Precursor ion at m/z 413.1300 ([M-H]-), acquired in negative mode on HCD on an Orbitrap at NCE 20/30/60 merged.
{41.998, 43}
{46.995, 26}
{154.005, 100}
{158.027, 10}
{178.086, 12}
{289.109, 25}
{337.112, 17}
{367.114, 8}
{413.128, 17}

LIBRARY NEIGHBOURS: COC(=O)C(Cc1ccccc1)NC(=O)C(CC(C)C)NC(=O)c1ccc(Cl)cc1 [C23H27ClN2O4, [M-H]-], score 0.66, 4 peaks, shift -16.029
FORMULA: C19H27ClN2O4S
FRAGMENTS: 337.112 C17H22ClN2OS-, 178.086 C10H12NO2-, 158.027 C6H8NO2S-, 46.995 CH3S-, 41.998 CNO-
GROUPS: ester; amide; methoxy; thioether; benzene ring; aryl chloride
SMILES: COC(=O)C(CCSC)NC(=O)C(CC(C)C)NC(=O)c1ccc(Cl)cc1
